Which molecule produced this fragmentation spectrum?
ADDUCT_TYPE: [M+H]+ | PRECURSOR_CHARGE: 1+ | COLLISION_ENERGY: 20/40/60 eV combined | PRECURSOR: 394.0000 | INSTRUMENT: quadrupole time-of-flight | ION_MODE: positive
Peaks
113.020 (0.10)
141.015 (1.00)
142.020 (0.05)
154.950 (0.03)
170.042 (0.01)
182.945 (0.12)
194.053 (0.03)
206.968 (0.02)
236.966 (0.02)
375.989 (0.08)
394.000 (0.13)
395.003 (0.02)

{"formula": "C16H10BrF2N3O2", "groups": "amide, benzene ring, aryl fluoride, aryl bromide", "smiles": "n1oc(-c2cccc(Br)c2)nc1CNC(=O)c1c(F)cccc1F"}
